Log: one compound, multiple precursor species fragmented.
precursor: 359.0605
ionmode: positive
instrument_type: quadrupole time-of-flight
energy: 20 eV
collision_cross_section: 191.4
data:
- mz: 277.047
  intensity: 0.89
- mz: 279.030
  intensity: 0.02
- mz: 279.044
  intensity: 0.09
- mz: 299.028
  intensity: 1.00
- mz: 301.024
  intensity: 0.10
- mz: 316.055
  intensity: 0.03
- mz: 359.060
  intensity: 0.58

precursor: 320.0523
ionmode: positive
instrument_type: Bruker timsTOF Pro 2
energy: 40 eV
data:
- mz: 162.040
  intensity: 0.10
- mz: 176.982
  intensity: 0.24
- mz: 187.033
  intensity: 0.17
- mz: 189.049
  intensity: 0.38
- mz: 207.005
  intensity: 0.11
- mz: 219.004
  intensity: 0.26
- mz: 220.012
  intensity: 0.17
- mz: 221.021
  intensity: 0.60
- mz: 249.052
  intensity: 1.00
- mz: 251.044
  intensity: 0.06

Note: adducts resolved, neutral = 336.0713 from 359.0605 as [M+Na]+; 336.0716 from 320.0523 as [M+H-NH3]+.
1. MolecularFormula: C14H16N4O2S2
2. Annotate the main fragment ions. from the [M+Na]+ precursor, 301.024 C13H9N4OS2+; 299.028 C13H12N2NaOS2+; 277.047 C13H13N2OS2+
3. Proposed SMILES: CC(Sc1ncnc2sc3c(c12)CCCC3)C(=O)NC(N)=O
